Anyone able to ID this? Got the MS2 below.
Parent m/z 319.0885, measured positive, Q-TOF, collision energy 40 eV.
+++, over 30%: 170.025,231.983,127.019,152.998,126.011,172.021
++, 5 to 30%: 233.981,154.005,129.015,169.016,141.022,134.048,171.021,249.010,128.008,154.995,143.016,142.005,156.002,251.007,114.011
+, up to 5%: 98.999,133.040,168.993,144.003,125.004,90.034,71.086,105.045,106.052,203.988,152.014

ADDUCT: [M+H]+
FORMULA: C13H19ClN2O3S
RDBE: 5
SMILES: CC(C)C(C)NC(=O)c1ccc(Cl)c(NS(C)(=O)=O)c1
